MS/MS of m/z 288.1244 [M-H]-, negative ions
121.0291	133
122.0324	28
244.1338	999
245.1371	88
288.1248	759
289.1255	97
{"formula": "C16H19NO4", "precursor_ion": "C16H18NO4-", "fragments": "244.1338 C15H18NO2-, 121.0291 C7H5O2-", "groups": "carboxylic acid, amide, benzene ring, morpholine", "smiles": "O=C(O)c1ccc(C(=O)N2CCOC3(CCCC3)C2)cc1", "name": "4-{6-oxa-9-azaspiro[4.5]decane-9-carbonyl}benzoic acid", "instrument": "Bruker timsTOF Pro 2", "collision_energy": "20 eV", "ccs": "187.8"}
